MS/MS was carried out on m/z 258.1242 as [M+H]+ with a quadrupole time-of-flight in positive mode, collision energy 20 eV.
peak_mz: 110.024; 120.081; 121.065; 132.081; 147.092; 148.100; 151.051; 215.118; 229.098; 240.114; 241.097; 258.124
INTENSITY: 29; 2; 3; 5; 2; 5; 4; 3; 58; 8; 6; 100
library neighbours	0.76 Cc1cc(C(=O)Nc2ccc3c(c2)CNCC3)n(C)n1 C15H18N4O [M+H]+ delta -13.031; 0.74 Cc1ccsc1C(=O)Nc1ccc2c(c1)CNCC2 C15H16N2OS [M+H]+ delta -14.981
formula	C14H15N3O2
neutral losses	H3N (ammonia) to 241.097, H2O (water) to 240.114
name	5-methyl-N-(1,2,3,4-tetrahydroisoquinolin-7-yl)-1,3-oxazole-4-carboxamide
smiles	c1(C)ocnc1C(=O)Nc1ccc2c(c1)CNCC2
